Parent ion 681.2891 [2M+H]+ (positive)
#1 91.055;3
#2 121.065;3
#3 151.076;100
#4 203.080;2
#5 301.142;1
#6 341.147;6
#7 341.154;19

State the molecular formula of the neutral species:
C19H20N2O4
Annotate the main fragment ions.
151.076 C9H11O2+; 121.065 C8H9O+
Which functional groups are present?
amide, methoxy, nitrile, benzene ring
Report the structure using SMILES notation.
COc1ccc(CN(C)C(=O)COc2ccccc2C#N)c(OC)c1
Compound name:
2-(2-cyanophenoxy)-N-[(2,4-dimethoxyphenyl)methyl]-N-methylacetamide
Which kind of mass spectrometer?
Bruker timsTOF Pro 2
Which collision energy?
stepped 20/40/60 eV
